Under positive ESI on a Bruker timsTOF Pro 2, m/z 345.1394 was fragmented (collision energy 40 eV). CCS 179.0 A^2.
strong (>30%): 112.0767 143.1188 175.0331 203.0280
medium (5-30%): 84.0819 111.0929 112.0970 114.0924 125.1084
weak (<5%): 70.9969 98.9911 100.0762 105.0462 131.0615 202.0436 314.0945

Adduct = [M+H]+
Neutral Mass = 344.1307
Precursor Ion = C17H21N4O2S+
Diagnostic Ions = 84.0819 = tetrahydropyridinium (piperidine type)
Formula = C17H20N4O2S
Rdbe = 10
Smiles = O=C(NC)C1CCCN(C(=O)Cc2csc(-c3cccnc3)n2)C1
